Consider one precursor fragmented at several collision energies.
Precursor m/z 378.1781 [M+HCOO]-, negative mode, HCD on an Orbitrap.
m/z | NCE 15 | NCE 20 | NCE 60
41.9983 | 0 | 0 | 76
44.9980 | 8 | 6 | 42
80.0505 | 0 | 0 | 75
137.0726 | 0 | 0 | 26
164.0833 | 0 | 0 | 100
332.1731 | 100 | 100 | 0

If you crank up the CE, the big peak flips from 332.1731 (C16H22N5O3-) to 164.0833 (C8H10N3O-).
FORMULA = C16H23N5O3
SMILES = CC1=NNC(=O)C1CCNC(=O)c1nn(C)c2c1CC(C)OC2C
